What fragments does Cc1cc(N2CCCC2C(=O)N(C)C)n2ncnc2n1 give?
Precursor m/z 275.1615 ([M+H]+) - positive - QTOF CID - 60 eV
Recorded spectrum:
67.0295 24
72.0448 40 C3H6NO+
79.0294 17 C4H3N2+
92.0251 15
98.0971 24 C6H12N+
106.0533 16 C6H6N2+
107.0487 56 C7H7O+
108.0562 72
109.0528 67
120.0566 28
134.0594 51
135.0657 27 C6H7N4+
148.0750 100
162.0780 45 C7H8N5+
174.0773 14 C8H8N5+
175.0983 37 C9H11N4+
Ion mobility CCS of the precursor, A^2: 159.1
